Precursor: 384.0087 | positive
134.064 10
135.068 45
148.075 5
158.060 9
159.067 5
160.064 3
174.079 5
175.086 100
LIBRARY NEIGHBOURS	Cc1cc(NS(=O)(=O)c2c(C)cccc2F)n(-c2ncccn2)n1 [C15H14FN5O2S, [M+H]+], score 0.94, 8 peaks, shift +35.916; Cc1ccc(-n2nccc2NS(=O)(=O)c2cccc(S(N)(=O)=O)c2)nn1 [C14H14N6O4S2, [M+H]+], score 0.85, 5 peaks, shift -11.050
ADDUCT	[M+H]+
FORMULA	C14H11Cl2N5O2S
SMILES	Cc1cc(NS(=O)(=O)c2cc(Cl)cc(Cl)c2)n(-c2ncccn2)n1
INSTRUMENT	Bruker timsTOF Pro 2
COLLISION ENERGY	40 eV
CCS	184.1
